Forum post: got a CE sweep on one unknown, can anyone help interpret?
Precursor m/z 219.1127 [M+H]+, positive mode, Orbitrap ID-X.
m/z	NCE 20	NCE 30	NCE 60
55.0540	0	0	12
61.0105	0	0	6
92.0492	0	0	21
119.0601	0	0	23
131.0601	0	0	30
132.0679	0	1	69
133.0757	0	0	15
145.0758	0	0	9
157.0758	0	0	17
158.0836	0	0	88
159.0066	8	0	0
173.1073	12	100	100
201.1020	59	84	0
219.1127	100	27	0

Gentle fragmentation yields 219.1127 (C12H15N2O2+) as the main ion, while stronger fragmentation makes 173.1073 (C11H13N2+) the main ion.
FRAGMENTS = 201.1020 C12H13N2O+, 173.1073 C11H13N2+, 158.0836 C10H10N2+, 157.0758 C10H9N2+, 133.0757 C8H9N2+, 132.0679 C8H8N2+, 131.0601 C8H7N2+, 119.0601 C7H7N2+
FORMULA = C12H14N2O2
SMILES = CC(C)(Cc1nc2ccccc2[nH]1)C(=O)O
